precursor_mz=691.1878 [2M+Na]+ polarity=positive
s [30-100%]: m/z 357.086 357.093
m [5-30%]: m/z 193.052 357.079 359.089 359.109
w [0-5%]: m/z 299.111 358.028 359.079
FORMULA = C16H18N2O4S
INSTRUMENT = Bruker timsTOF Pro 2
COLLISION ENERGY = 60 eV
CCS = 267.1
